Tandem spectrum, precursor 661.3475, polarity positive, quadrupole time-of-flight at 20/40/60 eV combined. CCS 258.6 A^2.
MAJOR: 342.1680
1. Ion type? [2M+Na]+
2. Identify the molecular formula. C18H25NO4
3. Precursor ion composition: C36H50N2NaO8+
4. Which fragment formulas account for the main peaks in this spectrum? 342.1680 C18H25NNaO4+
